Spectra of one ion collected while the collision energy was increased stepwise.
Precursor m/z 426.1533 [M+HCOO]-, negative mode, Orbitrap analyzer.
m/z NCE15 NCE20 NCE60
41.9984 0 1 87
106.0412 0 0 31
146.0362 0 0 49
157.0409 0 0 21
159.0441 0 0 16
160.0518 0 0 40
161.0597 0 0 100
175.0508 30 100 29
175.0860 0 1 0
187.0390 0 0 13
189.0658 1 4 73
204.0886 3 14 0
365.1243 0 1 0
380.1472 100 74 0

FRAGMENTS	380.1472 C18H18N7O3-; 204.0886 C9H10N5O-; 175.0508 C9H7N2O2-; 160.0518 C8H6N3O-; 157.0409 C9H5N2O-; 41.9984 CNO-
FORMULA	C18H19N7O3
SMILES	n1nnn(-c2cc(NC(=O)NCc3cccc(C(N)=O)c3)ccc2OC)c1C
